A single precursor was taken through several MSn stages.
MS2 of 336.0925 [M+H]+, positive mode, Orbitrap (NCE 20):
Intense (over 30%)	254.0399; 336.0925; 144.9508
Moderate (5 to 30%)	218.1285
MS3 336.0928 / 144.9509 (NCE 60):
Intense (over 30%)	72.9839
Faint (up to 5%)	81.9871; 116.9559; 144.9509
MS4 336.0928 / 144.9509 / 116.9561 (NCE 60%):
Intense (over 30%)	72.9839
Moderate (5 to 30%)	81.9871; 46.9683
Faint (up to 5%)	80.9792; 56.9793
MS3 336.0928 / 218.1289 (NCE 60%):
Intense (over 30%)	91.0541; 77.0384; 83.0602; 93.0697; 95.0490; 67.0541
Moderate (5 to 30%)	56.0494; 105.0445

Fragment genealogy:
C16H19ClN3OS+, minus C11H17N3 gives C5H2ClOS+, minus CO gives C4H2ClS+
C16H19ClN3OS+, minus C4H3ClS gives C12H16N3O+
{"formula": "C16H18ClN3OS", "smiles": "Cc1cnn(C2CC3CCC(C2)N3C(=O)c2ccc(Cl)s2)c1"}
